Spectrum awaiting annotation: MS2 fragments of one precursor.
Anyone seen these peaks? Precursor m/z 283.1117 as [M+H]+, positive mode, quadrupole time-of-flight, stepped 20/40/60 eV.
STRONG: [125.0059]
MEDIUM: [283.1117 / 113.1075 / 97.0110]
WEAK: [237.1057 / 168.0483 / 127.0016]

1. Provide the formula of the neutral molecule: C13H18N2O3S
2. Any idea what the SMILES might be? Cc1ccc(C(=O)N2CCN(C(C)C(=O)O)CC2)s1
